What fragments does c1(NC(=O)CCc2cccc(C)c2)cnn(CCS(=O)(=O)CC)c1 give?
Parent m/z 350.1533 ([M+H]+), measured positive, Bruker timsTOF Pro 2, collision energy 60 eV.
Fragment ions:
77.039 14.3 (C6H5+);
83.050 44.8;
91.055 23.2 (C7H7+);
93.001 31.1 (C2H5O2S+);
103.055 11.9 (C8H7+);
105.070 100.0 (C8H9+);
117.070 18.6 (C9H9+);
119.086 64.9 (C9H11+)
CCS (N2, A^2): 186.4
